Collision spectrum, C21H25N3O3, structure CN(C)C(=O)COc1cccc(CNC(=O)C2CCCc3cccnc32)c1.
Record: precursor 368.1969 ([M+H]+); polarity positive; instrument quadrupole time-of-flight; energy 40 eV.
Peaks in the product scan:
mz:77.0389 int:3
mz:91.0543 int:14
mz:93.0702 int:14
mz:115.0539 int:2
mz:117.0573 int:12
mz:121.0650 int:87
mz:130.0659 int:3
mz:132.0810 int:100
mz:160.0761 int:56
mz:161.0588 int:3
mz:164.1084 int:8
mz:192.1016 int:16
CCS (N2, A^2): 183.3
